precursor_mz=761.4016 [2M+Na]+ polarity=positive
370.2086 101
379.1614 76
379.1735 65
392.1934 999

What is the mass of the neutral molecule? 369.2052. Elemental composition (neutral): C21H27N3O3. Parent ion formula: C42H54N6NaO6+. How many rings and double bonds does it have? 10. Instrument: Bruker timsTOF Pro 2. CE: 40 eV. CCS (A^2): 264.5.
